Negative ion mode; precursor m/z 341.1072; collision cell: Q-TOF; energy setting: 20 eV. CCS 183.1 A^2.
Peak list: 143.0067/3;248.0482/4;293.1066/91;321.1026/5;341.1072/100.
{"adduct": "[M-H]-", "candidate_formulas": "C16H20ClFN2O3 (-0.5 ppm), C16H23Cl2F3 (+4.6 ppm), C11H23ClN4O4S (+4.7 ppm), C12H16ClFN8O (+7.3 ppm); 76 CHNOPSFCl formulas within 10 ppm", "formula": "C16H20ClFN2O3", "precursor_ion": "C16H19ClFN2O3-", "smiles": "CN(C)C(=O)C1CCC(C(=O)O)N(Cc2ccc(Cl)cc2F)C1"}
